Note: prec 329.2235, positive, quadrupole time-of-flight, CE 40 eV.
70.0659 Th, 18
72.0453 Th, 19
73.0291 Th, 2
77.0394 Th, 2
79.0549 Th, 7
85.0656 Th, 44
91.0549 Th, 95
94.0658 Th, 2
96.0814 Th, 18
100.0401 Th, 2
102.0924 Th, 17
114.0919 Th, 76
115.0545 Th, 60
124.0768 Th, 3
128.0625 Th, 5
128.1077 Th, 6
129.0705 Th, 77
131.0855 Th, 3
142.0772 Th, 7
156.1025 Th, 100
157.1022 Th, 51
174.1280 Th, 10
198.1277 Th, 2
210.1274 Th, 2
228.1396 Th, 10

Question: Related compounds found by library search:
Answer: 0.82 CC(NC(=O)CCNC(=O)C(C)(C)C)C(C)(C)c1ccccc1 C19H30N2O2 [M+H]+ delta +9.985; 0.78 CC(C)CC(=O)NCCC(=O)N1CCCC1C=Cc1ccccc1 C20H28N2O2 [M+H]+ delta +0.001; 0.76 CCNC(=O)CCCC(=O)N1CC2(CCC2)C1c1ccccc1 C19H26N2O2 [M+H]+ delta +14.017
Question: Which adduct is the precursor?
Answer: [M+H]+
Question: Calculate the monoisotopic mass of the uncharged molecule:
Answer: 328.2151
Question: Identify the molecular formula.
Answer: C20H28N2O2
Question: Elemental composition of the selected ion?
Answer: C20H29N2O2+
Question: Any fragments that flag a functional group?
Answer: 91.0549 = benzyl/tropylium; 70.0659 = pyrrolinium (proline/pyrrolidine immonium)
Question: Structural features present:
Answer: amide; benzene ring; pyrrolidine
Question: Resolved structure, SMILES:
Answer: CC(C)(C)C(=O)NCCC(=O)N1CCCC1C=Cc1ccccc1
Question: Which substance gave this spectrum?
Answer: 2,2-dimethyl-N-{3-oxo-3-[2-(2-phenylethenyl)pyrrolidin-1-yl]propyl}propanamide
